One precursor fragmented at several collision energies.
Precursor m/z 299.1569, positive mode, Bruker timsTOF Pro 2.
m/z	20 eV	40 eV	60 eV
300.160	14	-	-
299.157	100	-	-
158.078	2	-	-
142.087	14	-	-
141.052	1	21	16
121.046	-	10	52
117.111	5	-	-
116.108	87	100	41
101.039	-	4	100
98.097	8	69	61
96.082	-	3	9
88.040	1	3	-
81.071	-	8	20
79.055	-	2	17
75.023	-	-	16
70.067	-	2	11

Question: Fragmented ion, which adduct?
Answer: [M+H]+
Question: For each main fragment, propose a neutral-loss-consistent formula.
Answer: 142.087 C7H12NO2+, 141.052 C8H7F2+, 116.108 C6H14NO+, 98.097 C6H12N+, 81.071 C6H9+, 75.023 C6H3+, 70.067 C4H8N+
Question: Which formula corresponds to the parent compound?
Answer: C15H20F2N2O2
Question: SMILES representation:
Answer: O=C(NCCc1cc(F)ccc1F)N1CCCC(CO)C1
